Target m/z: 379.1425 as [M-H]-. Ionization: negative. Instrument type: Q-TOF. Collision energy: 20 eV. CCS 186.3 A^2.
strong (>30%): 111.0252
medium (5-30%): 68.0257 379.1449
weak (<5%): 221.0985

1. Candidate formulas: C19H25ClN2O4 (-1.3 ppm), C20H26ClFN2S (+2.2 ppm), C10H18F6N8O (-2.6 ppm), C17H22ClFN6O (-7.9 ppm), C14H22F6N2O3 (-9.7 ppm); 108 CHNOPSFCl formulas within 10 ppm
2. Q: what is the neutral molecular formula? C19H25ClN2O4
3. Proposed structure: O=C(NCC1(N2CCOCC2)CCCCC1)c1cc(Cl)c2c(c1)OCO2
